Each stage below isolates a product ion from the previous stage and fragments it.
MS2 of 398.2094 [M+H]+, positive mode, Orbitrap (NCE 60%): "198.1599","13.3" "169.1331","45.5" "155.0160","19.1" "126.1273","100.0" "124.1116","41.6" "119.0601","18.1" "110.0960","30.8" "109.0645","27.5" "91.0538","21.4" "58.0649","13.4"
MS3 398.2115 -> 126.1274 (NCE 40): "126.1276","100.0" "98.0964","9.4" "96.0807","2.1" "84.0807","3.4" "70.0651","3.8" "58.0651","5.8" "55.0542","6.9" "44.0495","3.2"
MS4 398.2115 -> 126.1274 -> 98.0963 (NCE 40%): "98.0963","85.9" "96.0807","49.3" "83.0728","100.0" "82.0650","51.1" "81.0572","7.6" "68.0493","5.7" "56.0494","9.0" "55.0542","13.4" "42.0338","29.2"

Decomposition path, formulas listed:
C19H32N3O4S+ -(C11H16N2O4S)-> C8H16N+ -(C2H4)-> C6H12N+
Candidate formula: C19H31N3O4S
SMILES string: Cc1ccc(S(=O)(=O)NC(C(=O)NCC2(C)CCN(C)CC2)C(C)O)cc1
